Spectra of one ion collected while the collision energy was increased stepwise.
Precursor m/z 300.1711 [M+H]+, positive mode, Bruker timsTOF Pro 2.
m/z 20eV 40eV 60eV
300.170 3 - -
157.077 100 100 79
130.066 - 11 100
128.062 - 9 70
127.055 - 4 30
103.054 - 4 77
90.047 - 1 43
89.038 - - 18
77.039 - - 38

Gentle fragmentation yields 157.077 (C10H9N2+) as the main ion, while stronger fragmentation makes 130.066 (C9H8N+) the main ion.
Fragments: 157.077 C10H9N2+; 130.066 C9H8N+; 128.062 C10H8+; 127.055 C10H7+; 103.054 C8H7+; 90.047 C7H6+; 89.038 C7H5+; 77.039 C6H5+
Formula: C17H21N3O2
Smiles: c1ccnn1-c1ccc(CN2CCCCC2C(=O)OC)cc1
